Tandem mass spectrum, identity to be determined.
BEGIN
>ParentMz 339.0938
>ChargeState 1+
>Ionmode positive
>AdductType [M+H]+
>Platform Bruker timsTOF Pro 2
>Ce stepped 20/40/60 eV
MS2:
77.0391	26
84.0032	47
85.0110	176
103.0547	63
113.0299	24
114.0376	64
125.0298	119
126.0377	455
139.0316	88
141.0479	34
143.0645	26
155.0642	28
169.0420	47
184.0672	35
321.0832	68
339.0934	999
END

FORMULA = C16H19ClN2O2S
SMILES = Cc1nc(CCNC(=O)COc2cc(C)c(Cl)c(C)c2)cs1
NAME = 2-(4-chloro-3,5-dimethylphenoxy)-N-[2-(2-methyl-1,3-thiazol-4-yl)ethyl]acetamide
